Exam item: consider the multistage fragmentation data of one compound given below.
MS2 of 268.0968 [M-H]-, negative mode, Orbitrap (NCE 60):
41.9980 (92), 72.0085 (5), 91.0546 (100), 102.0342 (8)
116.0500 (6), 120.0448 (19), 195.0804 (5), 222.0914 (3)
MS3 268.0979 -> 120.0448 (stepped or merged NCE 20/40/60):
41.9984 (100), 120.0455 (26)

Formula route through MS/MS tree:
C16H14NO3- -(C9H8O2)-> C7H6NO-
{"formula": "C16H15NO3", "class": "Organic acids and derivatives > Carboxylic acids and derivatives", "name": "N-Benzoyl-l-phenylalanine", "smiles": "O=C(NC(Cc1ccccc1)C(=O)O)c1ccccc1", "reported_from": "Penicillium brevicompactum"}
